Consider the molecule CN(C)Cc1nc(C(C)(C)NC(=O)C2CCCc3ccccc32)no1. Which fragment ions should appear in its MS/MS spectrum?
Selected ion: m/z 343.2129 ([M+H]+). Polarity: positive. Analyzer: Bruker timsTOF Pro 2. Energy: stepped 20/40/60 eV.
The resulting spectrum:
Mz 91.055 Int 31 | Mz 116.063 Int 5 | Mz 128.083 Int 3 | Mz 129.070 Int 7 | Mz 131.086 Int 86 | Mz 185.140 Int 10 | Mz 216.140 Int 3 | Mz 343.213 Int 100
CCS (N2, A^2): 175.9
